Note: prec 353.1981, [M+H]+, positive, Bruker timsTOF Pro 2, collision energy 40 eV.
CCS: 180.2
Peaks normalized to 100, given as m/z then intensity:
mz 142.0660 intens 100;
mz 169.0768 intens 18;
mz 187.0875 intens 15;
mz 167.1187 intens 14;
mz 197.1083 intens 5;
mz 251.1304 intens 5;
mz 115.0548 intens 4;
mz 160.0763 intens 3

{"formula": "C20H24N4O2", "smiles": "Cn1nccc1C1OCCCC1CNc1nc2ccccc2cc1CO"}
